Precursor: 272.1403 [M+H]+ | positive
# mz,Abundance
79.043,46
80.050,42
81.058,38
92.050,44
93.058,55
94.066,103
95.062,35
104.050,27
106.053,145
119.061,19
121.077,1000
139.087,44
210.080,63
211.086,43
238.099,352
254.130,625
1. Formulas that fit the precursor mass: C15H17N3O2 (+3.5 ppm), C10H23FNO4P (-6.8 ppm), C12H21N3O2S (-8.9 ppm); 19 CHNOPSFCl formulas within 10 ppm
2. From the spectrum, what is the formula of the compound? C15H17N3O2
3. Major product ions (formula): 254.130 C15H16N3O+; 238.099 C14H12N3O+; 121.077 C7H9N2+; 106.053 C6H6N2+; 94.066 C6H8N+
4. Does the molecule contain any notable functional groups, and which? amide, phenol, benzene ring, pyridine
5. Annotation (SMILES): Cc1cccc(O)c1NC(=O)c1cc(N(C)C)ccn1
6. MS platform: Bruker timsTOF Pro 2
7. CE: 40 eV
8. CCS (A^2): 161.1
